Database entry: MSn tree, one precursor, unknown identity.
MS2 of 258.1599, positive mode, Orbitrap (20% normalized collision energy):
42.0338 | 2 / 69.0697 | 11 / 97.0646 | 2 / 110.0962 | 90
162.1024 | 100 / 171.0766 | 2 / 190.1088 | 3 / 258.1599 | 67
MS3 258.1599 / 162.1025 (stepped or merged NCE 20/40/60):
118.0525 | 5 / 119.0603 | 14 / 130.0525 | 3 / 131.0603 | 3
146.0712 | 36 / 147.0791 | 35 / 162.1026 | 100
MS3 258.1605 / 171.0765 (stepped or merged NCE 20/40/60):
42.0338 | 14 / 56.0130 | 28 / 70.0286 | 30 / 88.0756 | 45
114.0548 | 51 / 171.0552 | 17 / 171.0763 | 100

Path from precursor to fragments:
C15H20N3O+, minus C6H8O gives C9H12N3+
1. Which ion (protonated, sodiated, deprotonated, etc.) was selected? [M+H]+
2. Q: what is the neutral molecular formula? C15H19N3O
3. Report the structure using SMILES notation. n1(C)c(N(C)C(=O)C2CCCC2)nc2ccccc21
4. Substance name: N-methyl-N-(1-methyl-1H-1,3-benzodiazol-2-yl)cyclopentanecarboxamide
